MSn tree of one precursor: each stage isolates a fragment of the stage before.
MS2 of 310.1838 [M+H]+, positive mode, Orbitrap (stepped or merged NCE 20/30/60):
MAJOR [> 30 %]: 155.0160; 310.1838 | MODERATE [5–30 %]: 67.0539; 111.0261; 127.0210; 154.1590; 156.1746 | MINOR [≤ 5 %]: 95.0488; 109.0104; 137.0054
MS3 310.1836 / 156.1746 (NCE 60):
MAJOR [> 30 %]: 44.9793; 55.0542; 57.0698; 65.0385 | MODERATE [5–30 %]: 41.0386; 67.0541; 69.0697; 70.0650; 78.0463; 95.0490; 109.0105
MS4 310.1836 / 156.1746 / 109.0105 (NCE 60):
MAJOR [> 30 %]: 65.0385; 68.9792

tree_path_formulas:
C17H28NO2S+, minus C7H6O2S gives C10H22N+
{"formula": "C17H27NO2S", "smiles": "Cc1sc(C(=O)O)cc1CN1CCCC(C(C)(C)C)CC1"}
